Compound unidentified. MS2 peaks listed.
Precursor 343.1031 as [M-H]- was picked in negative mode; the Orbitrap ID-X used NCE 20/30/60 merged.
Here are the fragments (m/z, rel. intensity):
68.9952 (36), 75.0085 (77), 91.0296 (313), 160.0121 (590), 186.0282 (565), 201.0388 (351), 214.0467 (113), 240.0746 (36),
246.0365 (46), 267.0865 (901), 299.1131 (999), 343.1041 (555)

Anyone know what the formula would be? C14H15F3N4O3. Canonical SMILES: COCC1(C(=O)O)CCN(c2nccn3nc(C(F)(F)F)cc23)C1. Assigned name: 3-(methoxymethyl)-1-[2-(trifluoromethyl)pyrazolo[1,5-a]pyrazin-4-yl]pyrrolidine-3-carboxylic acid.
